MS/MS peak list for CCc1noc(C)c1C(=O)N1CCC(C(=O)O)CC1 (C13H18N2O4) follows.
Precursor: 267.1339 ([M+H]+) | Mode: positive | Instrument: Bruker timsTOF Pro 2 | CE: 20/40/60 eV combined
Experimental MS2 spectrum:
intense (>30%): 96.045 [C5H6NO+],138.055 [C7H8NO2+],267.135 [C13H19N2O4+]
moderate (5-30%): 68.013 [C3H2NO+],112.076 [C6H10NO+]
faint (<5%): 130.087 [C6H12NO2+]
